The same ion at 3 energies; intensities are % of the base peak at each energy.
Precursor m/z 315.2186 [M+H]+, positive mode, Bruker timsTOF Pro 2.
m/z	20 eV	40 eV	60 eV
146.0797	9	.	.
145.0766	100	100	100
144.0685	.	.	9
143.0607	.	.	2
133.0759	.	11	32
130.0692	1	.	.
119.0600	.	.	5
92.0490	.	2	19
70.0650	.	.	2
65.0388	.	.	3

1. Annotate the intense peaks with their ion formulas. 145.0766 C9H9N2+, 133.0759 C8H9N2+, 92.0490 C6H6N+
2. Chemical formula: C18H26N4O
3. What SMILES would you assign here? CCC(=O)N1CCC(NCc2cnc3cc(C)ccn23)C(C)C1
